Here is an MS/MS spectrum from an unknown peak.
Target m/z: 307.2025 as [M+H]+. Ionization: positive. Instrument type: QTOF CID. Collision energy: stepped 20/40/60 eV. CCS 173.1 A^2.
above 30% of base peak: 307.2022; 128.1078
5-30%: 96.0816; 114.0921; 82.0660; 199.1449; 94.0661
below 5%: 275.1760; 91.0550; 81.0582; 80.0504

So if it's [M+H]+, the molecule itself is 307.2025 - 1.0073 = 306.1952 Da.
Within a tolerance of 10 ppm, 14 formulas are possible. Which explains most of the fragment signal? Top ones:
C10H26N8OS +0.6 ppm, 97%
C17H26N2O3 +2.9 ppm, 100%
C11H27N6O2P +6.2 ppm, 97%
C10H23FN8O2 +7.9 ppm, 97%
C12H24F2N6O -9.0 ppm, 93%
Fragment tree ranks C17H26N2O3 first (+2.9 ppm, RDBE 6).
Interpreting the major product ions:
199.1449 C10H19N2O2+, loss of C7H8O
128.1078 C7H14NO+, loss of C10H13NO2
114.0921 C6H12NO+, loss of C11H15NO2
96.0816 C6H10N+, loss of C11H17NO3
82.0660 C5H8N+, loss of C12H19NO3
Solution: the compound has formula C17H26N2O3 and SMILES COC1CC(CN(C)C(=O)COc2cccc(C)c2)N(C)C1.
